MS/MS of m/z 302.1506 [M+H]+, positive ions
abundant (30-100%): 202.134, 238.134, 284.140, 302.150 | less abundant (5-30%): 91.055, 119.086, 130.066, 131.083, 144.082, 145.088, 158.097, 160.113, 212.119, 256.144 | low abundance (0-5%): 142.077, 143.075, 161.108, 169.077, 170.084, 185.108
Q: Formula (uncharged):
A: C16H19N3O3
Q: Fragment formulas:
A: 284.140 C16H18N3O2+, 256.144 C15H18N3O+, 238.134 C15H16N3+, 212.119 C13H14N3+, 202.134 C12H16N3+, 170.084 C11H10N2+, 169.077 C11H9N2+, 119.086 C9H11+
Q: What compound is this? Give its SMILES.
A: Cc1cc(C)c(-c2cc(NC(=O)CCC(=O)O)[nH]n2)cc1C
Q: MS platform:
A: Bruker timsTOF Pro 2
Q: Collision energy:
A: 20/40/60 eV combined
Q: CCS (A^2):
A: 178.1
